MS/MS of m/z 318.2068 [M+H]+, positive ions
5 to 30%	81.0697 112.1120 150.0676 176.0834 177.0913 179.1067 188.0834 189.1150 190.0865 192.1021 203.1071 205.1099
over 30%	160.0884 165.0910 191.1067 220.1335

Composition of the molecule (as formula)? C19H27NO3
Annotate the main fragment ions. 220.1335 C13H18NO2+, 205.1099 C12H15NO2+, 192.1021 C11H14NO2+, 191.1067 C12H15O2+, 176.0834 C11H12O2+, 165.0910 C10H13O2+, 160.0884 C11H12O+, 150.0676 C9H10O2+
What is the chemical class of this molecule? Tetrahydroisoquinolines
What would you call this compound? Tetrabenazine
Give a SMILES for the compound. COc1cc2c(cc1OC)C1CC(=O)C(CC(C)C)CN1CC2
Instrument: Orbitrap ID-X
Collision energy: NCE 45
